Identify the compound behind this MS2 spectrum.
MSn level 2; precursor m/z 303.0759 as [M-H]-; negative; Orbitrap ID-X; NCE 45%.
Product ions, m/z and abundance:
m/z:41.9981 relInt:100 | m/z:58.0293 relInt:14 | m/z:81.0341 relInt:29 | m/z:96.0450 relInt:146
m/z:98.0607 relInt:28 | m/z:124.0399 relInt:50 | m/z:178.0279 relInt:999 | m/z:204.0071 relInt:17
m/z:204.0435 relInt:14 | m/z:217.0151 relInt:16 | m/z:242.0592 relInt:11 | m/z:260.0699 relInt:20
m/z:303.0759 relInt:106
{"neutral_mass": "304.0835", "precursor_ion": "C13H11F4N2O2-", "fragments": "178.0279 C7H4F4N-, 124.0399 C6H6NO2-, 96.0450 C5H6NO-, 41.9981 CNO-", "diagnostic_ions": "41.9981 = cyanate", "formula": "C13H12F4N2O2", "rdbe": "7", "groups": "amide, lactam, benzene ring, trifluoromethyl, aryl fluoride", "smiles": "O=C1CCCC(C(=O)Nc2ccc(F)c(C(F)(F)F)c2)N1"}
